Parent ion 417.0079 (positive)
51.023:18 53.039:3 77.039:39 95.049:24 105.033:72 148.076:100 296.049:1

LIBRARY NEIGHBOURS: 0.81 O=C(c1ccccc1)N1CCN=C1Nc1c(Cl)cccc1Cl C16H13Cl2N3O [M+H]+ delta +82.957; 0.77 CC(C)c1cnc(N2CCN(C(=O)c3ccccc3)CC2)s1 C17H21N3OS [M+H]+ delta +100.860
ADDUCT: [M+H]+
CANDIDATE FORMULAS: C16H14Cl2N2O5S (+1.4 ppm), C16H10F2O9S (-1.8 ppm), C11H13FN2O10S2 (+2.5 ppm); 140 CHNOPSFCl formulas within 5 ppm
FORMULA: C16H14Cl2N2O5S
PRECURSOR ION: C16H15Cl2N2O5S+
NAME: 2-(benzoylamino)ethyl 5-(aminosulfonyl)-2,4-dichlorobenzoate
SMILES: NS(=O)(=O)c1cc(C(=O)OCCNC(=O)c2ccccc2)c(Cl)cc1Cl
INSTRUMENT: Orbitrap ID-X, MSn scans merged into one pseudo-MS2
COLLISION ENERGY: merged NCE 15/20/40/60
